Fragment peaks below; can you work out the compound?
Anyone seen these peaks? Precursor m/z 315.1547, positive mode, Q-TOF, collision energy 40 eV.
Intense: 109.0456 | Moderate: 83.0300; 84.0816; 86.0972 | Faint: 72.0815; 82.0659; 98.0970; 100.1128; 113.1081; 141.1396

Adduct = [M+H]+
Formula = C15H23FN2O2S
Groups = tertiary amine; sulfonamide; benzene ring; aryl fluoride
Smiles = c1(CS(=O)(=O)N2CCCN(CC)CC2C)cccc(F)c1
